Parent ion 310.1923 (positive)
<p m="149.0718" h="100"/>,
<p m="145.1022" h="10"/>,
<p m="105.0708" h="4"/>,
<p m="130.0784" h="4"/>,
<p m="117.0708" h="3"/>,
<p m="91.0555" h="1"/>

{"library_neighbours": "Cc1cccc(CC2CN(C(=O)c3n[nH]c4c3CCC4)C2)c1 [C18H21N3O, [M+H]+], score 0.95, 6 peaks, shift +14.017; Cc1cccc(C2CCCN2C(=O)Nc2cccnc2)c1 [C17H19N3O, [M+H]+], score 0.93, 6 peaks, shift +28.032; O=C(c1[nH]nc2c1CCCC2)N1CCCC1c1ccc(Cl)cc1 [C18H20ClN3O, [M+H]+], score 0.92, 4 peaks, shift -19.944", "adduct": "[M+H]+", "candidate_formulas": "C19H23N3O (+2.9 ppm), C9H21F2N9O (+4.2 ppm), C14H29FNO3P (-6.1 ppm); 14 CHNOPSFCl formulas within 10 ppm", "formula": "C19H23N3O", "fragments": "149.0718 C8H9N2O+; 145.1022 C11H13+; 130.0784 C10H10+; 105.0708 C8H9+", "smiles": "Cc1ccccc1C1CCCN1C(=O)c1[nH]nc2c1CCCC2", "instrument": "Bruker timsTOF Pro 2", "collision_energy": "40 eV", "ccs": "176.1"}
